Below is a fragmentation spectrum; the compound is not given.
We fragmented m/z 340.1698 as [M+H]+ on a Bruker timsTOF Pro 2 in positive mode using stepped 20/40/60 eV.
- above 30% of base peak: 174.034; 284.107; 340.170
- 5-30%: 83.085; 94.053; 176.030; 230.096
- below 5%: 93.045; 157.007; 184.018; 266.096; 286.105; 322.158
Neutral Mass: 339.1617
Precursor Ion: C16H26N3O3S+
Fragments: 284.107 C12H18N3O3S+; 94.053 C5H6N2+; 83.085 C6H11+
Neutral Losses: C4H8 (butene) to 284.107
Formula: C16H25N3O3S
Rdbe: 6
Groups: amide, sulfonamide, pyridine
Name: N-[5-(tert-butylsulfamoyl)pyridin-2-yl]cyclohexanecarboxamide
Smiles: C1CCC(C(=O)Nc2ccc(S(=O)(=O)NC(C)(C)C)cn2)CC1
